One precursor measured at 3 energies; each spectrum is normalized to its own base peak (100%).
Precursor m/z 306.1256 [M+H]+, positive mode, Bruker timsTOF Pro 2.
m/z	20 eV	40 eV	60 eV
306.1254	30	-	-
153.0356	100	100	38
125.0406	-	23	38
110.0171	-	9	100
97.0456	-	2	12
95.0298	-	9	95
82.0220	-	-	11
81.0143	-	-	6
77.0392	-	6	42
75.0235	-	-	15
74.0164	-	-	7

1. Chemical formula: C15H16FN3O3
2. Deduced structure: COc1cccc(C(=O)N2CCC(c3nc(C)no3)C2)c1F
